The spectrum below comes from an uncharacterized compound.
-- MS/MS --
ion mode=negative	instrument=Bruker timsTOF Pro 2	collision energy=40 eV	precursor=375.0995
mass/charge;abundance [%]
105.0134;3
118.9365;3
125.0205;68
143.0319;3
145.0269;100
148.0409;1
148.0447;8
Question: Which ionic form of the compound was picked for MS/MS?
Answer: [M-H]-
Question: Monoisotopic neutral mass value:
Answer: 376.1068
Question: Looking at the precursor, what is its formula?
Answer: C16H18F3N2O3S-
Question: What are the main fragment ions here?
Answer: 148.0447 C5H10NO2S-; 145.0269 C7H4F3-; 125.0205 C7H3F2-; 105.0134 C2H5N2OS-
Question: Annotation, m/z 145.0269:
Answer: C7H4F3-
Question: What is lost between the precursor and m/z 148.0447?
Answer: C11H8F3NO
Question: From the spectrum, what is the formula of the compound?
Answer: C16H19F3N2O3S
Question: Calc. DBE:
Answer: 7
Question: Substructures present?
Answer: amide, sulfonamide, benzene ring, aryl fluoride
Question: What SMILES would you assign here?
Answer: O=C(c1cccc(C(F)F)c1F)N1CC(S(=O)(=O)NC2CCCC2)C1
Question: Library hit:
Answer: N-cyclopentyl-1-[3-(difluoromethyl)-2-fluorobenzoyl]azetidine-3-sulfonamide
